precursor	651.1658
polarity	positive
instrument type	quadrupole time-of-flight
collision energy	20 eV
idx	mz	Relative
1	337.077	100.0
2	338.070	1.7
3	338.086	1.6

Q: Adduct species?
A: [2M+Na]+
Q: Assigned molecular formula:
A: C14H13F3N2O3
